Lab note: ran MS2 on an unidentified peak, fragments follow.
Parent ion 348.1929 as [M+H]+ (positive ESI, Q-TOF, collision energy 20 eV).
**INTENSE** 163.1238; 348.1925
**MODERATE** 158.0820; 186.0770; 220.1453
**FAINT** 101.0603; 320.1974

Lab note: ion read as [M+H]+, so M = 348.1929 - 1.0073 = 347.1856 Da.
34 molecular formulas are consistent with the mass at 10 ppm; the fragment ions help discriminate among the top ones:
C11H25N9O2S +1.2 ppm, 100%
C16H30NO5P -1.5 ppm, 100%
C17H30ClNO4 -2.1 ppm, 100%
C18H25N3O4 +3.2 ppm, 100%
C16H27F2N3OS +3.8 ppm, 100%
Rather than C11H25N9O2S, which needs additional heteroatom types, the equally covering C18H25N3O4 is selected (+3.2 ppm, RDBE 8).
The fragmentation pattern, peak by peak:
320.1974 C17H26N3O3+, loss of carbon monoxide (CO)
220.1453 C12H18N3O+, loss of C6H8O3
186.0770 C8H12NO4+, loss of C10H14N2
163.1238 C10H15N2+, loss of C8H11NO4
158.0820 C7H12NO3+, loss of C11H14N2O
101.0603 C5H9O2+, loss of C13H17N3O2
Pieces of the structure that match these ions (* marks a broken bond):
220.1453 *NCC(=O)N1CCN(c2ccccc2)CC1
186.0770 *C(=O)CNC(=O)C1OCCOC1C
163.1238 *N1CCN(c2ccccc2)CC1
158.0820 *CNC(=O)C1OCCOC1C
Pretty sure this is CC1OCCOC1C(=O)NCC(=O)N1CCN(c2ccccc2)CC1 - formula checks out as C18H25N3O4.
